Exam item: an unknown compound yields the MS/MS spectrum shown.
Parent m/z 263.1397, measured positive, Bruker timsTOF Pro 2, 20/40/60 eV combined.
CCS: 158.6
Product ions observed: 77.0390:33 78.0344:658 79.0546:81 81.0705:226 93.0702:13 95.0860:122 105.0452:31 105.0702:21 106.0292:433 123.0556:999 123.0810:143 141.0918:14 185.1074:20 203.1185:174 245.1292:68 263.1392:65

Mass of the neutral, [M+H]+ basis: 263.1397 - 1.0073 = 262.1324 Da
Against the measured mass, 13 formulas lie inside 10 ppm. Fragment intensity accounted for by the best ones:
C14H18N2O3 +2.6 ppm, 100%
C8H19N6O2P +6.5 ppm, 85%
C7H15FN8O2 +8.5 ppm, 82%
Most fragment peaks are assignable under C14H18N2O3, so it is kept (+2.6 ppm, RDBE 7).
Can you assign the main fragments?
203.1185 C12H15N2O+, loss of acetic acid (C2H4O2)
123.0810 C8H11O+, loss of C6H8N2O2
123.0556 C6H7N2O+, loss of C8H12O2
106.0292 C6H4NO+, loss of C8H15NO2
95.0860 C7H11+, loss of C7H8N2O3
81.0705 C6H9+, loss of C8H10N2O3
78.0344 C5H4N+, loss of C9H15NO3
Output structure O=C(O)CC1(NC(=O)c2ccccn2)CCCCC1, formula C14H18N2O3.
